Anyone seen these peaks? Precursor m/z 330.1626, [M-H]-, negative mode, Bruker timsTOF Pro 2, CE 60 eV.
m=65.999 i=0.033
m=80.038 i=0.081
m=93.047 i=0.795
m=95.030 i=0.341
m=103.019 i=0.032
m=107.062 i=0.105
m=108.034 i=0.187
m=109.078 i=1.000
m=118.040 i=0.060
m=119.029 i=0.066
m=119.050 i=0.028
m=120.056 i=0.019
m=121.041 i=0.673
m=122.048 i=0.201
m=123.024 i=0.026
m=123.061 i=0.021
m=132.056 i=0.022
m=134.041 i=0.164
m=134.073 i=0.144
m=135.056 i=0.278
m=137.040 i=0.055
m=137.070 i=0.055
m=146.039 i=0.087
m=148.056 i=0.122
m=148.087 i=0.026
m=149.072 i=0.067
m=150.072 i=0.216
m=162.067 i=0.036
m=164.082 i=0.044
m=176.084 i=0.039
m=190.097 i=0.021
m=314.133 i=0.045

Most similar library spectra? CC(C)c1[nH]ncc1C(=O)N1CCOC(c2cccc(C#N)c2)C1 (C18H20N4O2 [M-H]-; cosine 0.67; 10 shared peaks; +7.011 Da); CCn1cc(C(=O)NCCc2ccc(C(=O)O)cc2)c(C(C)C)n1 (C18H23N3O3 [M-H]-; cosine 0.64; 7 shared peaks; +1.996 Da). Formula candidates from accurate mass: C19H26NO2P (-0.7 ppm), C18H22FN3O2 (+0.8 ppm), C13H28F2NO4P (-7.6 ppm), C11H27FN3O5P (+8.0 ppm), C16H21F4N3 (+8.2 ppm); 34 CHNOPSFCl formulas within 10 ppm. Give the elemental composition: C18H22FN3O2. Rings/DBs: 9. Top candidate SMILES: C1C(c2ccc(F)cc2)OC(C)CN1C(=O)c1cn[nH]c1C(C)C.
